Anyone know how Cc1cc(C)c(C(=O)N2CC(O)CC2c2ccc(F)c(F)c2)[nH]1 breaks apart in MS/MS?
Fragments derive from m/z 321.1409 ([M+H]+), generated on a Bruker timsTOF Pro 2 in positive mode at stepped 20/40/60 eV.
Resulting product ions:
{"ms2": [[122.0607,100],[321.1415,44,"C17H19F2N2O2+"],[94.0658,10],[165.0519,10,"C10H7F2+"],[141.0520,5,"C8H7F2+"],[200.0892,3,"C10H12F2NO+"],[182.0787,3,"C10H10F2N+"],[86.0241,3,"C3H4NO2+"]]}
Collision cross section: 169.7
